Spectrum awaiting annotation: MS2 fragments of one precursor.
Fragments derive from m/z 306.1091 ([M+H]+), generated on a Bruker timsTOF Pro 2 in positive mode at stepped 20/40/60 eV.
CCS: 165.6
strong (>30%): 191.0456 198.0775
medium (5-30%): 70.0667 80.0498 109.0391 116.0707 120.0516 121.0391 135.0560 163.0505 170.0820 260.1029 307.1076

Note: [M+H]+ assumed; M = 306.1091 - 1.0073 = 305.1018 Da.
For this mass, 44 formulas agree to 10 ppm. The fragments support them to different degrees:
C14H15N3O5 +2.1 ppm, 90%
C12H17F2N3O2S +2.8 ppm, 90%
C12H12FN7O2 -6.0 ppm, 92%
C13H16N5O2P -7.7 ppm, 90%
Result: C14H15N3O5 (+2.1 ppm, RDBE 9). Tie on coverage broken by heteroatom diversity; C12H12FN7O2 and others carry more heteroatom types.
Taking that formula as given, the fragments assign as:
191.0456 C9H7N2O3+, loss of C5H9NO2
163.0505 C8H7N2O2+, loss of C6H9NO3
135.0560 C7H7N2O+, loss of C7H9NO4
116.0707 C5H10NO2+, loss of C9H6N2O3
109.0391 C5H5N2O+, loss of C9H11NO4
Cleaved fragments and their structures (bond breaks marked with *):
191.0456 *C(=O)CCc1nc(-c2ccoc2)no1
163.0505 *CCc1nc(-c2ccoc2)no1
116.0707 *N1CCCC1C(=O)O
What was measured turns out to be O=C(O)C1CCCN1C(=O)CCc1nc(-c2ccoc2)no1, i.e. C14H15N3O5.
